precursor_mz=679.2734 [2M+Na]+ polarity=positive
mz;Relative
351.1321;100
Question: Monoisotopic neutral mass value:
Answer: 328.1423
Question: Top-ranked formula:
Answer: C18H20N2O4
Question: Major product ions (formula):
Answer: 351.1321 C18H20N2NaO4+
Question: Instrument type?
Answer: Bruker timsTOF Pro 2
Question: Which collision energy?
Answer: stepped 20/40/60 eV
Question: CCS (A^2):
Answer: 261.5
